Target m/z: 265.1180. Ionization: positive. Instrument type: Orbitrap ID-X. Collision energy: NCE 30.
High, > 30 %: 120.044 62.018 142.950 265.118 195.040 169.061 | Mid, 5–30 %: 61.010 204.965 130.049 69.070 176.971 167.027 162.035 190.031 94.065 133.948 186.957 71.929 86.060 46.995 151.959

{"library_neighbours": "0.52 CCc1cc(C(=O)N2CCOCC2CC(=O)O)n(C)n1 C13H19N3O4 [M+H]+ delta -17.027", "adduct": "[M+H]+", "candidate_formulas": "C11H18F2N2OS (-0.3 ppm), C13H16N2O4 (-1.1 ppm), C8H17ClN6O2 (+2.2 ppm), C13H22ClFS (-2.9 ppm); 7 CHNOPSFCl formulas within 5 ppm", "formula": "C13H16N2O4", "smiles": "O1CCN(C(=O)Cc2ccncc2)C(CC(=O)O)C1"}
